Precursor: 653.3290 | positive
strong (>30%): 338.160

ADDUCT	[2M+Na]+
NEUTRAL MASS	315.1695
FORMULA	C16H21N5O2
PRECURSOR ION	C32H42N10NaO4+
FRAGMENTS	338.160 C16H21N5NaO2+
INSTRUMENT	Bruker timsTOF Pro 2
COLLISION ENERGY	20 eV
CCS	254.8
